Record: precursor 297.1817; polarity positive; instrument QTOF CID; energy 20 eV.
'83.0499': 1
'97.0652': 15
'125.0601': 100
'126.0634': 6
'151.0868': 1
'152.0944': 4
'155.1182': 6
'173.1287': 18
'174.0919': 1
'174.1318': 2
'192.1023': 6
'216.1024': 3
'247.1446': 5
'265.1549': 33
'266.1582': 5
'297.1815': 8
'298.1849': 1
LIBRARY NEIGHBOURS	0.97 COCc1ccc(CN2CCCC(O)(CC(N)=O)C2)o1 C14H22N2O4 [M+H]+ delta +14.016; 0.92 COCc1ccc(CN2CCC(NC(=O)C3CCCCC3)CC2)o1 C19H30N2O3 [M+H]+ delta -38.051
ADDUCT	[M+H]+
FORMULA	C15H24N2O4
FRAGMENTS	265.1549 C14H21N2O3+; 173.1287 C8H17N2O2+; 125.0601 C7H9O2+
NEUTRAL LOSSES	CH4O (methanol) to 265.1549
SMILES	CNC(=O)CC1(O)CCCN(Cc2ccc(COC)o2)C1
